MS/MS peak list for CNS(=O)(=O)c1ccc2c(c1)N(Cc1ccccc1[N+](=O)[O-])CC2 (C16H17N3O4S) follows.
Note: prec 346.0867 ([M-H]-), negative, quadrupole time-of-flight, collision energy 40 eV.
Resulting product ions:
S, 30-100%: m/z 134.0614 [C8H8NO-]; 182.0275 [C8H8NO2S-]
M, 5-30%: m/z 64.9708 [HO2S-]; 93.9974 [CH4NO2S-]; 116.0502 [C8H6N-]; 117.0576; 181.0210 [C8H7NO2S-]; 209.0384 [C9H9N2O2S-]; 211.0537 [C9H11N2O2S-]
W, 0-5%: m/z 210.0473 [C9H10N2O2S-]
